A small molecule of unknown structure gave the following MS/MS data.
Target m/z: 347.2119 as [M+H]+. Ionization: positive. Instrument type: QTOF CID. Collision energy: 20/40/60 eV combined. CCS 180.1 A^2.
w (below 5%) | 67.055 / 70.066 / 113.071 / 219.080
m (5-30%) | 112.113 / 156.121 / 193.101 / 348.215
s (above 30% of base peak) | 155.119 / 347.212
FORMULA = C15H30N4O3S
SMILES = CN(C)C1CCC(NC(=O)N2CCC(S(=O)(=O)NC(C)C)C2)C1
